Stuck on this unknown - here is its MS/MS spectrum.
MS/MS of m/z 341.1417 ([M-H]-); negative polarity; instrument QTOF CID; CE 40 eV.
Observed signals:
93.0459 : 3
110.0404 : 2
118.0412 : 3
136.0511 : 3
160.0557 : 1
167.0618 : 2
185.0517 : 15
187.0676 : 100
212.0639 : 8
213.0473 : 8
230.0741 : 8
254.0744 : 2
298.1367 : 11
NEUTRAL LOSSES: CHNO (isocyanic acid) to 298.1367
FORMULA: C18H19FN4O2
SMILES: NC(=O)C1CCN(C(=O)c2cccnc2Nc2cccc(F)c2)CC1
NAME: 1-{2-[(3-fluorophenyl)amino]pyridine-3-carbonyl}piperidine-4-carboxamide
